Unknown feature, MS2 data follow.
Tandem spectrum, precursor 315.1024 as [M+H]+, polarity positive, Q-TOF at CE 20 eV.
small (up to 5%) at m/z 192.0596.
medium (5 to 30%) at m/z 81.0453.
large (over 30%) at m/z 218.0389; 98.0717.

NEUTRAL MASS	314.0950
FORMULA	C14H14N6OS
RDBE	11
SMILES	c1c[nH]nc1CNC(=O)Nc1nnc(Cc2ccccc2)s1
